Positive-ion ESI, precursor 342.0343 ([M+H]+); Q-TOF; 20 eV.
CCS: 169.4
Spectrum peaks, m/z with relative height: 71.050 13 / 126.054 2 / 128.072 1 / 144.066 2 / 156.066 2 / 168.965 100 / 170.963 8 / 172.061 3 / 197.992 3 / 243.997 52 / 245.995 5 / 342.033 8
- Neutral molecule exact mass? 341.0263
- m/z 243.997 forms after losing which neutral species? C5H6O2
- Based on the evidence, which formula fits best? C14H16BrNO4
- Which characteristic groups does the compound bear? carboxylic acid, amide, benzene ring, aryl bromide
- Write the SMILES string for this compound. C1CCC(C(=O)N(CC(=O)O)Cc2cccc(Br)c2)O1
